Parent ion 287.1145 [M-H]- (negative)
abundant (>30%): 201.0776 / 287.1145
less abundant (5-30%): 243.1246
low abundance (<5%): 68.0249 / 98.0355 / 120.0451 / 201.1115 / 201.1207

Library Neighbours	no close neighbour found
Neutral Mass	288.1222
Candidate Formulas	C10H20F3N2O2P (+1.1 ppm), C14H16N4O3 (-1.6 ppm), C14H19ClF2N2 (+4.5 ppm); 16 CHNOPSFCl formulas within 5 ppm
Formula	C14H16N4O3
Fragments	243.1246 C13H15N4O-; 201.0776 C10H9N4O-
Smiles	CC(C)n1ncnc1CNC(=O)c1cccc(C(=O)O)c1
Instrument	Orbitrap ID-X
Collision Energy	20% (normalized)
